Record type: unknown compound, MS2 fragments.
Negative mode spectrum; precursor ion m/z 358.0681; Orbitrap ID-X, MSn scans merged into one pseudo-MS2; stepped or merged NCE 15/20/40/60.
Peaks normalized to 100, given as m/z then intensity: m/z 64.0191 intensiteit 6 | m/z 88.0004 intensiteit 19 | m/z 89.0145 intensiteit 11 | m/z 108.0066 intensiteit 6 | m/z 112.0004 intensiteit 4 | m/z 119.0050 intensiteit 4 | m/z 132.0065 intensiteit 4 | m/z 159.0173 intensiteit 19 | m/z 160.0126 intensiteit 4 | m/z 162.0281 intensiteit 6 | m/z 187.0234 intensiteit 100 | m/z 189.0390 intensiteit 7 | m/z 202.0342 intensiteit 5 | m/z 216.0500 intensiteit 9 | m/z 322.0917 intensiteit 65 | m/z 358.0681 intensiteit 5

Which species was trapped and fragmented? [M+Cl]-
Which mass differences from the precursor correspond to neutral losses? ClH (hydrogen chloride) to 322.0917
Which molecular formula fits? C14H12F3N5O
Candidate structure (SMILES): OC(CNc1ccc2nnc(C(F)(F)F)n2n1)c1ccccc1
Proper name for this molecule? 1-phenyl-2-{[3-(trifluoromethyl)-[1,2,4]triazolo[4,3-b]pyridazin-6-yl]amino}ethan-1-ol
